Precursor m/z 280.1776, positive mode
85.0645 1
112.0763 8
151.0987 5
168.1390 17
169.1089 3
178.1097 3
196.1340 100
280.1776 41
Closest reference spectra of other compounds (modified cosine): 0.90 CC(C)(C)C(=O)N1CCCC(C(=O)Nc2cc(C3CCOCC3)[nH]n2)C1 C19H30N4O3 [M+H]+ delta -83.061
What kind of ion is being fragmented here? [M+H]+
Give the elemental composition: C13H21N5O2
Any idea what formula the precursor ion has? C13H22N5O2+
Main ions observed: 196.1340 C11H18NO2+, 168.1390 C10H18NO+, 112.0763 C6H10NO+
Tentative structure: C1CCC(C(=O)Nc2nnc[nH]2)CN1C(=O)C(C)(C)C
Any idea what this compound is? 1-(2,2-dimethylpropanoyl)-N-(4H-1,2,4-triazol-3-yl)piperidine-3-carboxamide
MS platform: Bruker timsTOF Pro 2
Which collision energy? 20 eV
CCS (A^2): 162.7
